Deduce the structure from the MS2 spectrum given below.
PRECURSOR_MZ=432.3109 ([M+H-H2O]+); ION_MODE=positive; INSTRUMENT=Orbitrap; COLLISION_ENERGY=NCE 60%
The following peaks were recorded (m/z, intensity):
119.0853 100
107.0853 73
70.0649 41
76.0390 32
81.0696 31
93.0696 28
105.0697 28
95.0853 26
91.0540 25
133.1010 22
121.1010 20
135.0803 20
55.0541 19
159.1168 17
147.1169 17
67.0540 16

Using [M+H-H2O]+, the arithmetic 432.3109 + 17.0033 gives 449.3142 Da for M.
Neutral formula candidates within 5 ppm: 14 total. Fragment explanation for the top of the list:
C26H43NO5 +0.1 ppm, 100%
C19H43N7O3S -1.4 ppm, 97%
C20H44N5O4P +2.4 ppm, 97%
The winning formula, C26H43NO5, shows a +0.1 ppm deviation and RDBE 6.
How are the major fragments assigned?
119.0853 C9H11+, loss of C17H31NO4
107.0853 C8H11+, loss of C18H31NO4
81.0696 C6H9+, loss of C20H33NO4
76.0390 C2H6NO2+, loss of C24H36O2
70.0649 C4H8N+, loss of C22H34O4
Here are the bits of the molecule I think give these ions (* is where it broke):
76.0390 *NCC(=O)O
Identify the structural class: Bile acids, alcohols and derivatives
What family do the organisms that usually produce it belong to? Hominidae
Compound: CC(CCC(=O)NCC(=O)O)C1CCC2C3C(O)CC4CC(O)CCC4(C)C3CCC12C; Formula: C26H43NO5
